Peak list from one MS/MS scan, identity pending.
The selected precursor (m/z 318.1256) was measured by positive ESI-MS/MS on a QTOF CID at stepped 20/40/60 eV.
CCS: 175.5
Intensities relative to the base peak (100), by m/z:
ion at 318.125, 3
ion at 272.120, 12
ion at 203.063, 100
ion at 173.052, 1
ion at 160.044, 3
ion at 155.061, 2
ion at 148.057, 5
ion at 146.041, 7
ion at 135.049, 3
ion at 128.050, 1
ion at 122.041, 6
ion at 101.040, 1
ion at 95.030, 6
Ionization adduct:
[M+H]+
Proposed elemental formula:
C16H16FN3O3
Give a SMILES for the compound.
Cc1cn(-c2ccc(F)cc2)nc1C(=O)NC(C(=O)O)C1CC1
